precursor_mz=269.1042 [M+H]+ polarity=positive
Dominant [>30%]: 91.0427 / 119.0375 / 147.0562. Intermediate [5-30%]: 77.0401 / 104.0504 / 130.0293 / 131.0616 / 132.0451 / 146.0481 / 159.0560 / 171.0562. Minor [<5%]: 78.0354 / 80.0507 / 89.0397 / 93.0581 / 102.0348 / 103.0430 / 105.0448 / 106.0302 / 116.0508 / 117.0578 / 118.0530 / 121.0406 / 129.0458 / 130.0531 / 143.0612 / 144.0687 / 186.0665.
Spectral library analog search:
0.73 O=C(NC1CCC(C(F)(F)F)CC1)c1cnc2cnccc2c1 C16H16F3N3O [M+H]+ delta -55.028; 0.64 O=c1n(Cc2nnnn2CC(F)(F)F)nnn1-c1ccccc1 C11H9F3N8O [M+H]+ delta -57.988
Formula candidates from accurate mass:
C12H17N2O3P (-2.8 ppm), C14H12N4O2 (+3.3 ppm), C13H17ClN2O2 (-3.5 ppm), C10H20O6S (-4.2 ppm), C10H18ClFN2O3 (-7.7 ppm); 22 CHNOPSFCl formulas within 10 ppm
Top-ranked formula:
C14H12N4O2
Which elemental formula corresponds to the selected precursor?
C14H13N4O2+
Annotation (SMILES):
O=c1nc2cccccc-2n1Cc1noc(C2CC2)n1
MS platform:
Bruker timsTOF Pro 2
Collision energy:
60 eV
Collision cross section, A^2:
163.0
